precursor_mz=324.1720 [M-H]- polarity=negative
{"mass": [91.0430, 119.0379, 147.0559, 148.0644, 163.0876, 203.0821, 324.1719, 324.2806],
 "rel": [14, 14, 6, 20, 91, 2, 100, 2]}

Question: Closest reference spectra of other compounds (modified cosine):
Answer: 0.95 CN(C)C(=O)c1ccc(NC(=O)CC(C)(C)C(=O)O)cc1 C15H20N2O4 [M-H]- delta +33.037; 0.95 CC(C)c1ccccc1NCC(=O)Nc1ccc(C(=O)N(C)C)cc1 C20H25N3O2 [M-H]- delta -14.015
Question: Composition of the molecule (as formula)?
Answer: C19H23N3O2
Question: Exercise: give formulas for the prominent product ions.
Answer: 163.0876 C9H11N2O-, 148.0644 C8H8N2O-, 147.0559 C8H7N2O-, 119.0379 C7H5NO-, 91.0430 C6H5N-
Question: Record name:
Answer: 4-{2-[(2-ethylphenyl)amino]acetamido}-N,N-dimethylbenzamide
Question: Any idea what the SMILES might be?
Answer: CCc1ccccc1NCC(=O)Nc1ccc(C(=O)N(C)C)cc1
Question: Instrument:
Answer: Bruker timsTOF Pro 2
Question: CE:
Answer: stepped 20/40/60 eV
Question: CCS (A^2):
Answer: 190.9
